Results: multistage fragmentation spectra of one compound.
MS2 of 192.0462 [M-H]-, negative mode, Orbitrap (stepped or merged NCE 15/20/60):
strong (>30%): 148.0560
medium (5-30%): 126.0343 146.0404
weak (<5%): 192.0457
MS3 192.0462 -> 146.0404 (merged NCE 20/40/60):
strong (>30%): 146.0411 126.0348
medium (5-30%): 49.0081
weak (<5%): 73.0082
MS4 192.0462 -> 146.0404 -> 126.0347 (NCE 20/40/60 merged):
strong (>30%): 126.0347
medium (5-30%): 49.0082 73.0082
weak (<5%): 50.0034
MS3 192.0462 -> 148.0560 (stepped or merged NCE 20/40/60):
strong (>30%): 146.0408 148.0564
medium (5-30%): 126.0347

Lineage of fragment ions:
C10H7FNO2- -(CH2O2)-> C9H5FN- -(FH)-> C9H4N-
C10H7FNO2- -(CO2)-> C9H7FN-
Formula: C10H8FNO2
Smiles: O=C(O)Cc1c[nH]c2cc(F)ccc12
Name: 6-Fluoroindole-3-acetic acid
